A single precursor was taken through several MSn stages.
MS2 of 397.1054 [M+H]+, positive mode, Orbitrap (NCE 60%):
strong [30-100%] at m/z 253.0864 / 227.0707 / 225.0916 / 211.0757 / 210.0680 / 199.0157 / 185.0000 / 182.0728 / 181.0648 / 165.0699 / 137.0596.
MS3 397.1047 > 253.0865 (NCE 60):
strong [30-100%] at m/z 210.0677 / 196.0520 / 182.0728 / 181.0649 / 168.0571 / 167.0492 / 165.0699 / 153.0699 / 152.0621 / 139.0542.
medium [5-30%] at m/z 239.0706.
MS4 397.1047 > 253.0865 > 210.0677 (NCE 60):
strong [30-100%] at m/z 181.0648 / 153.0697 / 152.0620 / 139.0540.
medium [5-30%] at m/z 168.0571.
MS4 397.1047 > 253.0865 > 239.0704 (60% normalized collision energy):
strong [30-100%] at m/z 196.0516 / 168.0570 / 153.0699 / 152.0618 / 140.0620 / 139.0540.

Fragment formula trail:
C18H22O8P+ -(C2H9O5P)-> C16H13O3+ -(C2H3O)-> C14H10O2+
C18H22O8P+ -(C2H9O5P)-> C16H13O3+ -(CH2)-> C15H11O3+
Q: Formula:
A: C18H21O8P
Q: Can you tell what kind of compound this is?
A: Stilbenes
Q: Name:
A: Fosbretabulin
Q: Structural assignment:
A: COc1ccc(C=Cc2cc(OC)c(OC)c(OC)c2)cc1OP(=O)(O)O
